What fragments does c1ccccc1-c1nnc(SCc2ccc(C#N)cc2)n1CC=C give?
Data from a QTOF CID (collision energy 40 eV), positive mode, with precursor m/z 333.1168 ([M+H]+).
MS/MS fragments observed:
m/z 89.039;112  104.050;66  116.050;1000  129.070;25  163.033;21  172.088;27  177.036;22  178.044;52  184.088;70  190.044;23  202.044;246  216.059;90  259.098;27
Ion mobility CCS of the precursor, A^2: 181.7
